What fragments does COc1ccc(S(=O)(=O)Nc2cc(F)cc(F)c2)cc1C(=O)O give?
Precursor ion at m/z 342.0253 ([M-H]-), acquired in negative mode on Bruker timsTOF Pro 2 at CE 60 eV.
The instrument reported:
- WEAK (<5%): 92.027
- MEDIUM (5-30%): 76.033	87.012	105.035	108.025	121.030	179.037
- STRONG (>30%): 128.032
Ion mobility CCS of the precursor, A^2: 172.1
